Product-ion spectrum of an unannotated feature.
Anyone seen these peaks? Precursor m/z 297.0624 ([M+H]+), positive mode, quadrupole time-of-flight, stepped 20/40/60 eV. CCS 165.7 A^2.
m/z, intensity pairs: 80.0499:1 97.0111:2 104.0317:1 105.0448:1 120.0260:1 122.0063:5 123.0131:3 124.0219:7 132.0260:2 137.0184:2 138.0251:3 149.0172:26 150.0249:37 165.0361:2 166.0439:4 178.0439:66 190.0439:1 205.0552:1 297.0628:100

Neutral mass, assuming [M+H]+: 297.0624 - 1.0073 = 296.0551 Da.
Considering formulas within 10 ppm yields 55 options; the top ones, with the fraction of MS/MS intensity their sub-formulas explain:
C12H10F2N4OS +2.7 ppm, 100%
C10H12F3N2O3P +4.6 ppm, 100%
C8H10F2N4O6 -5.8 ppm, 100%
C9H8F4N4O3 +6.3 ppm, 100%
No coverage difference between C12H10F2N4OS and C8H10F2N4O6 was observed; formula = C12H10F2N4OS (+2.7 ppm, RDBE 9).
Observed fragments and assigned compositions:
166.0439 C7H8N3S+, loss of C5H3F2NO
150.0249 C7H6N2S+, loss of C5H5F2N2O
149.0172 C7H5N2S+, loss of C5H6F2N2O
The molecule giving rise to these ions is Cc1csc2ncnc(NCc3cc(C(F)F)on3)c12 (C12H10F2N4OS).
